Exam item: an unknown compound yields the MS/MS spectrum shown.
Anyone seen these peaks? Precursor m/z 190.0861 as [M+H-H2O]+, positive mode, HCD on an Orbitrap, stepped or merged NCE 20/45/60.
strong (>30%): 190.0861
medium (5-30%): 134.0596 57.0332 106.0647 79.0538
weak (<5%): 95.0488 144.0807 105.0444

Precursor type [M+H-H2O]+; M(neutral) = 190.0861 + 17.0033 = 207.0894 Da.
Searched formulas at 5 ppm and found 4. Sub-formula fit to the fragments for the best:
C11H13NO3 -0.7 ppm, 99%
C6H14ClN5O +3.4 ppm, 51%
C5H14N5O2P +4.2 ppm, 98%
Rather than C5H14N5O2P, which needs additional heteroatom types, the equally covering C11H13NO3 is selected (-0.7 ppm, RDBE 6).
Annotated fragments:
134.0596 C8H8NO+, loss of C3H4O
106.0647 C7H8N+, loss of C4H4O2
95.0488 C6H7O+, loss of C5H5NO
79.0538 C6H7+, loss of C5H5NO2
57.0332 C3H5O+, loss of C8H7NO
Assign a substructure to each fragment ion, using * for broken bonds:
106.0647 *Nc1c(*)cccc1C
57.0332 *C(=O)CC
The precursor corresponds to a C11H13NO3 species with structure CCC(=O)Nc1c(C)cccc1C(=O)O.
